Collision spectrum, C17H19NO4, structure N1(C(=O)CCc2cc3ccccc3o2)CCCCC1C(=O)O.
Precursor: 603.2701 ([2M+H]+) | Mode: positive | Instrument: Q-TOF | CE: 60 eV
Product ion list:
small peaks (0-5%): 145.0639, 142.0889, 82.0655
mid-size peaks (5-30%): 256.1358
big peaks (30-100%): 130.0867, 84.0813, 131.0492
Ion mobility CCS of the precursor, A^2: 233.9
